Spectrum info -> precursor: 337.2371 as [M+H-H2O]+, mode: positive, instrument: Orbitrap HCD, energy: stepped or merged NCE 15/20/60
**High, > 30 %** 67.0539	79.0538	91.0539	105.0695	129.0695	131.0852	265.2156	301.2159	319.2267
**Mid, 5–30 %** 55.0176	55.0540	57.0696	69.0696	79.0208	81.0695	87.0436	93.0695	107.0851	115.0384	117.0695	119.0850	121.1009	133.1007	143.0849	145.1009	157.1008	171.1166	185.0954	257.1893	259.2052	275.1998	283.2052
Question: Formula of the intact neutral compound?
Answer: C20H34O5
Question: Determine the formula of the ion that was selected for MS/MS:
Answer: C20H33O4+
Question: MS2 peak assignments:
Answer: 319.2267 C20H31O3+, 301.2159 C20H29O2+, 265.2156 C17H29O2+, 131.0852 C10H11+, 105.0695 C8H9+, 91.0539 C7H7+, 79.0538 C6H7+, 67.0539 C5H7+
Question: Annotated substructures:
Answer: carboxylic acid; alcohol
Question: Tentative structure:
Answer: CCCCCC(O)C=CC1C(O)CC(O)C1CC=CCCCC(=O)O
Question: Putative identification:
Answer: (Z)-7-[(1R,3R,5S)-3,5-dihydroxy-2-[(E,3S)-3-hydroxyoct-1-enyl]cyclopentyl]hept-5-enoic acid
Question: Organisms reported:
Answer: Larix sibirica, Homo sapiens and others
